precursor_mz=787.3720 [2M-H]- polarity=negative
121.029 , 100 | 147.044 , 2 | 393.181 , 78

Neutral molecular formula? C23H26N2O4. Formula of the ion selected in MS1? C46H51N4O8-. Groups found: amide; lactam; phenol; benzene ring. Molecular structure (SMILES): Cc1cc(C)c(N2CC(C(=O)N3CCOc4cc(O)ccc4C3)CC2=O)c(C)c1. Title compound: 4-(8-hydroxy-2,3,4,5-tetrahydro-1,4-benzoxazepine-4-carbonyl)-1-(2,4,6-trimethylphenyl)pyrrolidin-2-one. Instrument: Bruker timsTOF Pro 2. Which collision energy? 40 eV. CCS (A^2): 279.0.
